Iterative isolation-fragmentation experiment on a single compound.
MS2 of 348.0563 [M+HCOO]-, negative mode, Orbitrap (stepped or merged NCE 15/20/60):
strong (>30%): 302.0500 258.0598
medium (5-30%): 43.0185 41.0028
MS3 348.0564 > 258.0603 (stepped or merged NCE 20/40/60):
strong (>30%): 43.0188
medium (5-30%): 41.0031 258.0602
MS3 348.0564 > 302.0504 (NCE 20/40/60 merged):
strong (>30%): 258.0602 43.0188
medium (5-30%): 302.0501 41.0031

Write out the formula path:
C13H15FNO7S- -(C2H2O4)-> C11H13FNO3S-
C13H15FNO7S- -(CH2O2)-> C12H13FNO5S-
Proposed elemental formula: C12H14FNO5S. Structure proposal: Cc1cccc(S(=O)(=O)N2CCOC(C(=O)O)C2)c1F. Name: 4-(2-fluoro-3-methylbenzenesulfonyl)morpholine-2-carboxylic acid.
